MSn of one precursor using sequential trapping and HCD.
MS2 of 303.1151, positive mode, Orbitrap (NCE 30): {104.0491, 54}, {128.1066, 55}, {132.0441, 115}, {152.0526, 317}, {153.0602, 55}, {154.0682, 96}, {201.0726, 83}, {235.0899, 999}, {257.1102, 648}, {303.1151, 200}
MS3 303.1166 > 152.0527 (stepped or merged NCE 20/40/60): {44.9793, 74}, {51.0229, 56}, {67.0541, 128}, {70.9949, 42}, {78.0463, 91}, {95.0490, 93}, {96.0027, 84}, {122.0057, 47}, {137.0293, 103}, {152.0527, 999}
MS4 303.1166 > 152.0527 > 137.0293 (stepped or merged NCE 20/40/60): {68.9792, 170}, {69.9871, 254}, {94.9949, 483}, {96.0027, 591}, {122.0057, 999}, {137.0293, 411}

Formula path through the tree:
C16H19N2O2S+ -(C8H9NO2)-> C8H10NS+ -(CH3)-> C7H7NS+
- Adduct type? [M+H]+
- Based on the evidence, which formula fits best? C16H18N2O2S
- Compound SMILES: CCc1ccc(C(C)=NNC(=O)C(O)c2ccccc2)s1
- Name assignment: N'-[1-(5-ethyl-2-thienyl)ethylidene]-2-hydroxy-2-phenylacetohydrazide
